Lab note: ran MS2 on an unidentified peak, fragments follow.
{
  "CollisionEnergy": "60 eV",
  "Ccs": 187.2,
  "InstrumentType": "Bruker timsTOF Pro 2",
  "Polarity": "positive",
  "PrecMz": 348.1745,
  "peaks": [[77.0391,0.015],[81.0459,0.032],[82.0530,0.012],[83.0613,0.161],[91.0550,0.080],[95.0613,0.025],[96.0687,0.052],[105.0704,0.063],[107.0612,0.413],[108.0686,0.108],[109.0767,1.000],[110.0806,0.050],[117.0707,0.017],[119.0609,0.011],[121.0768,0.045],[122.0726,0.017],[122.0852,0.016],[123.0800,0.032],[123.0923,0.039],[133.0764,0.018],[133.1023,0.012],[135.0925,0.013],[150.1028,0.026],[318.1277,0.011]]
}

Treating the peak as [M+H]+ leaves a neutral of 348.1745 - 1.0073 = 347.1672 Da.
Taking C18H25N3O2S from the 51 candidates at 10 ppm (+1.4 ppm error, RDBE 8).
Given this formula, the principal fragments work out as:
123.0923 C7H11N2+, loss of C11H15NO2S
121.0768 C7H9N2+, loss of C11H17NO2S
109.0767 C6H9N2+, loss of C12H17NO2S
108.0686 C6H8N2+, loss of C12H18NO2S
107.0612 C6H7N2+, loss of C12H19NO2S
105.0704 C8H9+, loss of C10H17N3O2S
96.0687 C5H8N2+, loss of C13H18NO2S
91.0550 C7H7+, loss of C11H19N3O2S; benzyl/tropylium
83.0613 C4H7N2+, loss of C14H19NO2S
Fragment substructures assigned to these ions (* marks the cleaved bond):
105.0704 *c1ccc(C(*)C)cc1
96.0687 *C(*)c1nccn1C
83.0613 *c1nccn1C
Record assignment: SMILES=CCC(C)c1ccc(S(=O)(=O)N2CCC(c3nccn3C)C2)cc1; formula=C18H25N3O2S
Other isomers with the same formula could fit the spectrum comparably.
